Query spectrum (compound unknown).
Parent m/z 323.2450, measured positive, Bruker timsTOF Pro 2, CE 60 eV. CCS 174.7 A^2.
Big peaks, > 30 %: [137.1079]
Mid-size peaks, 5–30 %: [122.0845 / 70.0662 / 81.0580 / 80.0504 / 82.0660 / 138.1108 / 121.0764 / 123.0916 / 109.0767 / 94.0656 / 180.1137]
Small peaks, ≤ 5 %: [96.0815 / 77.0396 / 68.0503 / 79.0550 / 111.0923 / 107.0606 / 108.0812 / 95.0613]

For [M+H]+ the neutral molecule weighs 323.2450 - 1.0073 = 322.2377.
11 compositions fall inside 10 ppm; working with C17H30N4O2 (+2.6 ppm; RDBE 5).
Assigned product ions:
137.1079 C8H13N2+, loss of C9H18N2O2
122.0845 C7H10N2+, loss of C10H21N2O2
81.0580 C5H7N+, loss of C12H24N3O2
80.0504 C5H6N+, loss of C12H25N3O2
70.0662 C4H8N+, loss of C13H23N3O2; pyrrolinium (proline/pyrrolidine immonium)
Which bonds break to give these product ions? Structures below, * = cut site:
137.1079 *CCc1c(C)nn(C)c1C
122.0845 *Cc1c(C)nn(C)c1C
70.0662 *C1CCN(*)C1
Formula C17H30N4O2 - structure Cc1c(CCNC(=O)N2CCC(OCC(C)C)C2)c(C)nn1C.
